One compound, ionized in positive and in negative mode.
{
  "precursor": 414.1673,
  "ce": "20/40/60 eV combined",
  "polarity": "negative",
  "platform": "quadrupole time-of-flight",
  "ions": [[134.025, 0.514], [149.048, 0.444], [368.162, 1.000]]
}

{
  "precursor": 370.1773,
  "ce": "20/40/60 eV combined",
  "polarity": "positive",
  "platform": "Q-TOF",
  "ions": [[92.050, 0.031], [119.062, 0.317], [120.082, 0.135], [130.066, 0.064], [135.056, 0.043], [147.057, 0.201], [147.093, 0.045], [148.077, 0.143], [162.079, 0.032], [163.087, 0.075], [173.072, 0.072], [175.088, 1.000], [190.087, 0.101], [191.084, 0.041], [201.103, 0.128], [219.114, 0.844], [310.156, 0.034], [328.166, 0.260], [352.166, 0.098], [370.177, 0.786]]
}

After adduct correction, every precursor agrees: 369.1691 from 414.1673 as [M+HCOO]-; 369.1700 from 370.1773 as [M+H]+.
formula	C20H23N3O4
fragments	from the [M+H]+ precursor, 328.166 C18H22N3O3+, 219.114 C12H15N2O2+, 175.088 C10H11N2O+, 147.057 C8H7N2O+, 119.062 C7H7N2+
smiles	CCn1c(=O)n(CC(O)COc2ccc(NC(C)=O)cc2)c2ccccc21
